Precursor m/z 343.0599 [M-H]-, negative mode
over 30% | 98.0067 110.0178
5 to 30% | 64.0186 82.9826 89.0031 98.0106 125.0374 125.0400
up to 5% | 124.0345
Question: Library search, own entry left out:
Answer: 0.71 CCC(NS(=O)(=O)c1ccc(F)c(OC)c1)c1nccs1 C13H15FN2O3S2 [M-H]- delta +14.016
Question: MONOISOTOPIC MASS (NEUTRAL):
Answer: 344.0665
Question: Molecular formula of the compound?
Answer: C14H17FN2O3S2
Question: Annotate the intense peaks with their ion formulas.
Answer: 124.0345 C7H8S-; 110.0178 C6H3FO-; 98.0067 C4H4NS-; 89.0031 C6HO-
Question: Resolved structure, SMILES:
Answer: COc1cc(S(=O)(=O)NC(C)(C)c2ncc(C)s2)ccc1F
Question: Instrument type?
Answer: Bruker timsTOF Pro 2
Question: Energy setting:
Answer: 60 eV
Question: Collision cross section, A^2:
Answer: 176.8
